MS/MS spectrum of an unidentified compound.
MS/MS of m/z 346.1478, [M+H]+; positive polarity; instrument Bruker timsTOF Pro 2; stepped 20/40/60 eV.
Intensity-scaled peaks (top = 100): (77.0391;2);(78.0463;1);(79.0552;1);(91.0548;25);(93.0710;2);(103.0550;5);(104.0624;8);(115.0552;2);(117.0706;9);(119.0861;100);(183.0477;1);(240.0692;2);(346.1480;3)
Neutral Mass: 345.1399
Precursor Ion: C19H24NO3S+
Fragments: 119.0861 C9H11+; 117.0706 C9H9+; 91.0548 C7H7+
Diagnostic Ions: 91.0548 = benzyl/tropylium
Formula: C19H23NO3S
Rdbe: 9
Groups: amide; benzene ring
Smiles: CCc1ccc(CNC(=O)Cc2cccc(S(=O)(=O)CC)c2)cc1
Name: 2-[3-(ethanesulfonyl)phenyl]-N-[(4-ethylphenyl)methyl]acetamide
